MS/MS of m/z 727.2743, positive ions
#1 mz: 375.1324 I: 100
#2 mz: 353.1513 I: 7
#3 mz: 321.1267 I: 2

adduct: [2M+Na]+
formula: C20H20N2O4
precursor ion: C40H40N4NaO8+
instrument: Bruker timsTOF Pro 2
collision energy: 40 eV
ccs: 263.2
